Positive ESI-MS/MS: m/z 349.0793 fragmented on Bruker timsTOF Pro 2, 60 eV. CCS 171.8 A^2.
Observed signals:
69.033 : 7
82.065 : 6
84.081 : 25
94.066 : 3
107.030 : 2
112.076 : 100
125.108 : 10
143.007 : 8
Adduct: [M+H]+
Elemental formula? C14H18ClFN2O3S
Annotated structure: S(=O)(=O)(c1cc(C)c(F)cc1Cl)N(C)CCN1CCCC1=O
What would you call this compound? 2-chloro-4-fluoro-N,5-dimethyl-N-[2-(2-oxopyrrolidin-1-yl)ethyl]benzene-1-sulfonamide
